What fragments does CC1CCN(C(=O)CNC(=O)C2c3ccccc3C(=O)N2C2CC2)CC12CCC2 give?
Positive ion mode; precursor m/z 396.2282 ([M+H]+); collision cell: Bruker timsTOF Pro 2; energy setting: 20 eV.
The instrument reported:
BEGIN PEAKS
138.1280,3
140.1438,100
172.0761,14
197.1658,10
200.0713,7
201.1028,2
229.0978,22
237.1969,92
239.0815,2
257.0929,29
396.2291,62
END PEAKS
